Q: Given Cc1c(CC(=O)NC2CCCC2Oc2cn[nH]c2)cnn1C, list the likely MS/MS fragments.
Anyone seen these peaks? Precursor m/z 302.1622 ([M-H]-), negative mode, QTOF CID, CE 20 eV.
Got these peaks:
82.0179 17
83.0253 3 C3H3N2O-
135.0554 4 C7H7N2O-
149.0714 6 C8H9N2O-
152.0829 13 C7H10N3O-
166.0984 100 C8H12N3O-
218.1301 2 C12H16N3O-
245.1407 8
247.1568 4
302.1630 90 C15H20N5O2-
Ion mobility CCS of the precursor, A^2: 170.4
